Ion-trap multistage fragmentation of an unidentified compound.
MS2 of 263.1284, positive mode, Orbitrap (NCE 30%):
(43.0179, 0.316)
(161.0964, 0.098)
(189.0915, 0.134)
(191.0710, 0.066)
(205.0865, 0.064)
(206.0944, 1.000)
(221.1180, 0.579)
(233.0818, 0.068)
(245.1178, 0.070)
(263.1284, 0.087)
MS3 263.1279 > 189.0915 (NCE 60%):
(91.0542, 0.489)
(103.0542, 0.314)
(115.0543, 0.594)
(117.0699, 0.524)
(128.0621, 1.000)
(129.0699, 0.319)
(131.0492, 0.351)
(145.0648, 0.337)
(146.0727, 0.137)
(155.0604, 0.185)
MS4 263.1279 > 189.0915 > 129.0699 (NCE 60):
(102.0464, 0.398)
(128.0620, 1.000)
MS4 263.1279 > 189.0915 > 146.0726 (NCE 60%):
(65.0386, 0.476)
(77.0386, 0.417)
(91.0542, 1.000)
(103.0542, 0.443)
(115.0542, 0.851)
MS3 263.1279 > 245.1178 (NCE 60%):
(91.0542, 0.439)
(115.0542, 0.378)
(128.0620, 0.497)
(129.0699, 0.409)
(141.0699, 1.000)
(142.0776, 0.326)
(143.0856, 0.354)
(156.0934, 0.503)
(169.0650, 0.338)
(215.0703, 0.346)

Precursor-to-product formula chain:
C15H19O4+ -(C3H6O2)-> C12H13O2+ -(C2H4O2)-> C10H9+
C15H19O4+ -(C3H6O2)-> C12H13O2+ -(C2H3O)-> C10H10O+
C15H19O4+ -(H2O)-> C15H17O3+
{"adduct": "[M+H]+", "formula": "C15H18O4", "class": "Benzopyrans / 1-benzopyrans", "smiles": "c12c(OC)cc(C(C)=O)c(OC)c1C=CC(C)(C)O2", "name": "Ethanone, 1-(5,8-dimethoxy-2,2-dimethyl-2H-1-benzopyran-6-yl)-"}
